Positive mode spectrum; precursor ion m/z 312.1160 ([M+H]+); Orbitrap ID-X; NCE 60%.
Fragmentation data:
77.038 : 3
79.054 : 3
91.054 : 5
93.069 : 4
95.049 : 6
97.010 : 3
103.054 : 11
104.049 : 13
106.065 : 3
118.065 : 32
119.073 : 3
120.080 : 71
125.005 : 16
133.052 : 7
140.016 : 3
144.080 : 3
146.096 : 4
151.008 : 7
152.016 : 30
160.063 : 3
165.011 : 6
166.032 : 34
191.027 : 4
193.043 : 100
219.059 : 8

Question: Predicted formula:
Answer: C17H17N3OS
Question: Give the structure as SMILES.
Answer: Oc1ccc2nc(N3CCN(c4ccccc4)CC3)sc2c1
